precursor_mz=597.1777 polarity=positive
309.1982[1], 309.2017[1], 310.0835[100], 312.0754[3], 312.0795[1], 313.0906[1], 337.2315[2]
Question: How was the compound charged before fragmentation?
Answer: [2M+Na]+
Question: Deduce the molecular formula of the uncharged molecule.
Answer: C11H17N3O4S
Question: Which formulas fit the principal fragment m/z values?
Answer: 310.0835 C11H17N3NaO4S+
Question: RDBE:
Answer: 5
Question: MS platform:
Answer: Bruker timsTOF Pro 2
Question: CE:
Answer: 20 eV
Question: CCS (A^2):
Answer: 245.2
